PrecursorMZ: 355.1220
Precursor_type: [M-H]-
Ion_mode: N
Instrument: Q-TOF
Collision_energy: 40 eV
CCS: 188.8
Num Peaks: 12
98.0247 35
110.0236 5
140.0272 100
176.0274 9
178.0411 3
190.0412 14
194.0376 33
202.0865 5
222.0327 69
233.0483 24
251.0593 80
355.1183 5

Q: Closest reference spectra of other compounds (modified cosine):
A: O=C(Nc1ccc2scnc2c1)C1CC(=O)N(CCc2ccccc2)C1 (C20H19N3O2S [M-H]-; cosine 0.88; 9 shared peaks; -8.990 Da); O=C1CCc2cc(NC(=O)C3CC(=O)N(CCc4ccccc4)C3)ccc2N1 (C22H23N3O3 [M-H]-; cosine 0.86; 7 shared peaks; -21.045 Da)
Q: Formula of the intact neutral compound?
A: C20H21ClN2O2
Q: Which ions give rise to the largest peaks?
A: 251.0593 C12H12ClN2O2-; 222.0327 C11H9ClNO2-; 194.0376 C10H9ClNO-; 140.0272 C7H7ClN-; 98.0247 C4H4NO2-
Q: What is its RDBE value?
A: 11
Q: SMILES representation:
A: Cc1c(Cl)cccc1NC(=O)C1CC(=O)N(CCc2ccccc2)C1
